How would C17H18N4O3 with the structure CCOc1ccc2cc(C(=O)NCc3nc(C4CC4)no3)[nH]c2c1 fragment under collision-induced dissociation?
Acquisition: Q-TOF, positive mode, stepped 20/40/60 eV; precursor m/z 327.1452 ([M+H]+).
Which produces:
105.034 25
132.045 17 C8H6NO+
160.040 21 C9H6NO2+
160.076 7 C10H10NO+
188.071 100 C11H10NO2+
